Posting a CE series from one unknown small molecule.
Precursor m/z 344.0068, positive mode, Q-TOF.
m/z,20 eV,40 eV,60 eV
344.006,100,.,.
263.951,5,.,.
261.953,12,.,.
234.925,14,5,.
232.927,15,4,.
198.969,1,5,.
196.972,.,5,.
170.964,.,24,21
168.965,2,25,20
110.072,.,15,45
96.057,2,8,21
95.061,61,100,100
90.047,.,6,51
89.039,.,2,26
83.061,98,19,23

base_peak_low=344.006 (C12H15BrN3O2S+); base_peak_high=95.061 (C5H7N2+)
In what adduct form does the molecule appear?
[M+H]+
List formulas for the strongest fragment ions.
261.953 C8H9BrNO2S+, 232.927 C7H6BrO2S+, 168.965 C7H6Br+, 110.072 C5H8N3+, 96.057 C4H6N3+, 95.061 C5H7N2+, 90.047 C7H6+, 89.039 C7H5+
Based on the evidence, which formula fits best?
C12H14BrN3O2S
Output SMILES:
Cc1ccc(Br)c(S(=O)(=O)NCc2cnn(C)c2)c1
